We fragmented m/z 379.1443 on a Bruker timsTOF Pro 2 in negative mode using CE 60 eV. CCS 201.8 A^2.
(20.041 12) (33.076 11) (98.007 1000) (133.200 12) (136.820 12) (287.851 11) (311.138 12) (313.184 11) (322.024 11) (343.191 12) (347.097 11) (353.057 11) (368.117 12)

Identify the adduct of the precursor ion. [M+HCOO]-
Formulas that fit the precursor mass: C16H22N4O2S (-0.7 ppm), C16H19F5N2 (-2.2 ppm), C11H25F2N2O5P (-2.4 ppm), C15H23FO7 (+9.9 ppm); 53 CHNOPSFCl formulas within 10 ppm
Assigned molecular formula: C16H22N4O2S
Going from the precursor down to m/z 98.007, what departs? C13H19N3O4
What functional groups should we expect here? urea, pyridine, thiazole
Canonical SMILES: CCCOc1ccc(CNC(=O)NC(C)c2nc(C)cs2)cn1
